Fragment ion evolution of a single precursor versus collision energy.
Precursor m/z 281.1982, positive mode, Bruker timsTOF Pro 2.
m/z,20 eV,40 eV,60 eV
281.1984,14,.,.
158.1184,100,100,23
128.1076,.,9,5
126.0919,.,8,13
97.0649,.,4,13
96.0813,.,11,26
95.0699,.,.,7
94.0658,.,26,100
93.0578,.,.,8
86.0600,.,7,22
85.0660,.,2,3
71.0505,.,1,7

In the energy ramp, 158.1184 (C8H16NO2+) starts as the base peak and 94.0658 (C6H8N+) ends as it.
Question: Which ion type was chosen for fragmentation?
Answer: [M+H]+
Question: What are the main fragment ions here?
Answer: 158.1184 C8H16NO2+; 126.0919 C7H12NO+; 97.0649 C6H9O+; 96.0813 C6H10N+; 94.0658 C6H8N+; 86.0600 C4H8NO+
Question: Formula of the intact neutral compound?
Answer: C14H24N4O2
Question: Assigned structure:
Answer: COCC1CC(OC)CN1Cc1nnc(C)n1C1CC1
Question: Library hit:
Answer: 4-cyclopropyl-3-{[(2S,4S)-4-methoxy-2-(methoxymethyl)pyrrolidin-1-yl]methyl}-5-methyl-4H-1,2,4-triazole
